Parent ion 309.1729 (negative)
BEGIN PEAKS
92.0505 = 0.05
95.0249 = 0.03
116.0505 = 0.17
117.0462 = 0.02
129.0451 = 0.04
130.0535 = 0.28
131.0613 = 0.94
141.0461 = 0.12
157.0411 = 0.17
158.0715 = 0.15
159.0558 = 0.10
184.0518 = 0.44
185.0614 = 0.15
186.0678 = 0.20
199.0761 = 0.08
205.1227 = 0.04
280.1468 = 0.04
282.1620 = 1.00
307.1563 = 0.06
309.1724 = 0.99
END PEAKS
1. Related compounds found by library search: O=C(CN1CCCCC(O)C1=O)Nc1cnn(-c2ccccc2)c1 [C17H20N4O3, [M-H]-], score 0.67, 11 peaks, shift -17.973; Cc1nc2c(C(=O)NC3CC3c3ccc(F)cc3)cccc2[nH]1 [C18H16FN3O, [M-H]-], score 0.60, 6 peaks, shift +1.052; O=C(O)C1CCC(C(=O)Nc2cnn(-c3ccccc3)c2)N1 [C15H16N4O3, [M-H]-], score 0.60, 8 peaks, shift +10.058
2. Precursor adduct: [M-H]-
3. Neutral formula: C18H22N4O
4. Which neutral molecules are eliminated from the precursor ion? CHN (hydrogen cyanide) to 282.1620
5. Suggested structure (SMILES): O=C(Nc1cnn(-c2ccccc2)c1)C1CC2CCCCC2N1
6. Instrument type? Bruker timsTOF Pro 2
7. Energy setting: 40 eV
8. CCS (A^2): 182.8
